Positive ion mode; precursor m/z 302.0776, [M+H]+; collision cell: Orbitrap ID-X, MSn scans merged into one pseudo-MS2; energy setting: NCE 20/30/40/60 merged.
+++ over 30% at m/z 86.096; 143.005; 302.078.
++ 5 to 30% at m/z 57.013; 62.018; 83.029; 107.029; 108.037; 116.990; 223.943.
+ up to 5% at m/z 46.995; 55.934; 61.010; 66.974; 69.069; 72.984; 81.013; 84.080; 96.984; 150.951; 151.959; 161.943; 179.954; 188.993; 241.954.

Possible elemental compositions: C14H17ClFNOS (-0.1 ppm), C9H14F3N3O3S (-1.6 ppm), C10H15F3NO4P (+4.1 ppm), C9H12ClN7O3 (+4.3 ppm); 23 CHNOPSFCl formulas within 5 ppm. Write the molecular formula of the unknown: C14H17ClFNOS. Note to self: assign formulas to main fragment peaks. 143.005 C7H5ClF+; 108.037 C7H5F+; 107.029 C7H4F+; 86.096 C5H12N+; 62.018 C2H6S+. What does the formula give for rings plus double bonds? 6. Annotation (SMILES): O=C(CSCc1c(F)cccc1Cl)N1CCCCC1.
